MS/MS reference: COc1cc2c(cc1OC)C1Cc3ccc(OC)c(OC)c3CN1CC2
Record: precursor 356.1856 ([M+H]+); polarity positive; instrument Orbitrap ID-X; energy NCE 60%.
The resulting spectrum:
105.0695	4
131.0725	2
148.0753	6
150.0671	12
151.0751	2
159.0674	3
165.0907	13
176.0704	11
177.0782	16
190.0859	3
192.1016	100
340.1538	2
